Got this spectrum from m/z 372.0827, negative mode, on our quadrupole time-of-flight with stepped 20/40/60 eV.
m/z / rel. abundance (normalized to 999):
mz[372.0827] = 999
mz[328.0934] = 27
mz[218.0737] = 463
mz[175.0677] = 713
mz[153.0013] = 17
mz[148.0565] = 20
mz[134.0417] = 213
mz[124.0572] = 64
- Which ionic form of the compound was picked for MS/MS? [M-H]-
- Neutral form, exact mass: 373.0896
- What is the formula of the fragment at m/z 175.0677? C10H8FN2-
- Write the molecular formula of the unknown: C18H16FN3O3S
- What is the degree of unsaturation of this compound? 12
- Compound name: 3-{[1-(4-fluoro-2-methylphenyl)-1H-pyrazol-3-yl]formamido}-3-(thiophen-3-yl)propanoic acid
- Inferred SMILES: Cc1cc(F)ccc1-n1ccc(C(=O)NC(CC(=O)O)c2ccsc2)n1
